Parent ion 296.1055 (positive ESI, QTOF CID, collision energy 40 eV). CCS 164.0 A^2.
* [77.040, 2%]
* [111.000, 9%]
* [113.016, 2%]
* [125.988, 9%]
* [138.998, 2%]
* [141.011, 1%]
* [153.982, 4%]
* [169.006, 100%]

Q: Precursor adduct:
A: [M+H]+
Q: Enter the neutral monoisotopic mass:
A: 295.0975
Q: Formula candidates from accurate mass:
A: C15H18ClNO3 (+2.4 ppm), C10H18FN3O4S (-6.7 ppm), C10H15F6NO2 (-8.4 ppm); 36 CHNOPSFCl formulas within 10 ppm
Q: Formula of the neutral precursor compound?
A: C15H18ClNO3
Q: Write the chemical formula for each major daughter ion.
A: 169.006 C8H6ClO2+; 125.988 C6H3ClO+; 111.000 C6H4Cl+
Q: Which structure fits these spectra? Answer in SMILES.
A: COc1cc(Cl)ccc1C(=O)N1CCC12CCCOC2
